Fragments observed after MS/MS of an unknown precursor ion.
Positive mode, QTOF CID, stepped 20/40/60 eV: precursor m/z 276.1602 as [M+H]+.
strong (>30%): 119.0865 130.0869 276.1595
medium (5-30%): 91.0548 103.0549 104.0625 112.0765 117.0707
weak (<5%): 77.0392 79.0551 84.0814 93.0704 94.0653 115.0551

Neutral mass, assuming [M+H]+: 276.1602 - 1.0073 = 275.1529 Da.
With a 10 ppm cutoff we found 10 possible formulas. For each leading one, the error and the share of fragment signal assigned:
C16H21NO3 +2.8 ppm, 100%
C14H18FN5 -6.2 ppm, 71%
C10H22N5O2P +6.6 ppm, 89%
C9H18FN7O2 +8.4 ppm, 89%
C16H21NO3 was retained as the molecular formula: +2.8 ppm, RDBE 7, best fragment agreement.
Key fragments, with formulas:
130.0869 C6H12NO2+, loss of C10H10O
119.0865 C9H11+, loss of C7H11NO3
117.0707 C9H9+, loss of C7H13NO3
112.0765 C6H10NO+, loss of C10H12O2
104.0625 C8H8+, loss of C8H14NO3
103.0549 C8H7+, loss of C8H15NO3
91.0548 C7H7+, loss of C9H15NO3; benzyl/tropylium
84.0814 C5H10N+, loss of C11H12O3; tetrahydropyridinium (piperidine type)
77.0392 C6H5+, loss of C10H17NO3; phenyl
Candidate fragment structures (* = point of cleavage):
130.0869 *N1CCC(C(=O)O)CC1
119.0865 *C(C)c1cccc(C)c1
117.0707 *C(C)c1cccc(C)c1
91.0548 *c1cccc(C)c1
The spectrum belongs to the C16H21NO3 compound Cc1cccc(C(C)C(=O)N2CCC(C(=O)O)CC2)c1.
